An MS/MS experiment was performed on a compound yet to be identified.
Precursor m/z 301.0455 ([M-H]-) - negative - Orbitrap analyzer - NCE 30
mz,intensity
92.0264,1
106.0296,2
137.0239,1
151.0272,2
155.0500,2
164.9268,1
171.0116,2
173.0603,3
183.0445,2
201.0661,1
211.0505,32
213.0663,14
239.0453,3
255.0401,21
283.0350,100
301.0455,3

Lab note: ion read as [M-H]-, so M = 301.0455 + 1.0073 = 302.0528 Da.
There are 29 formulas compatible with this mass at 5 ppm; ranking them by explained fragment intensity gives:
C14H10N2O6 -3.7 ppm, 98%
C12H12F2N2O3S -3.0 ppm, 82%
C13H16FO3PS -4.6 ppm, 72%
C11H14ClF3O4 -1.6 ppm, 67%
Final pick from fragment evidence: C14H10N2O6, at -3.7 ppm, RDBE 11.
Interpreting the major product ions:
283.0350 C14H7N2O5-, loss of water (H2O)
255.0401 C13H7N2O4-, loss of formic acid (or H2O + CO) (CH2O2)
239.0453 C13H7N2O3-, loss of CH2O3
213.0663 C12H9N2O2-, loss of C2O4
211.0505 C12H7N2O2-, loss of C2H2O4
Product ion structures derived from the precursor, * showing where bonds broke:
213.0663 *c1cc(N=Nc2ccc(O)c(*)c2)ccc1O
211.0505 *c1cc(N=Nc2ccc(O)c(*)c2)ccc1O
Class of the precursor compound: Azobenzenes
The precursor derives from Olsalazine (C14H10N2O6), SMILES O=C(O)c1cc(N=Nc2ccc(O)c(C(=O)O)c2)ccc1O.
